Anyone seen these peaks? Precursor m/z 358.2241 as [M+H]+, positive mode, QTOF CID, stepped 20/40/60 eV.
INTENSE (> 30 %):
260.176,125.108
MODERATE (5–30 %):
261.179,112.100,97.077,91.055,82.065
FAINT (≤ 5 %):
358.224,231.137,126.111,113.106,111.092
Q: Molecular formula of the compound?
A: C19H27N5O2
Q: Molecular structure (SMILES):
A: CCc1noc(C(C)N2CCN(CC(=O)NCc3ccccc3)CC2)n1
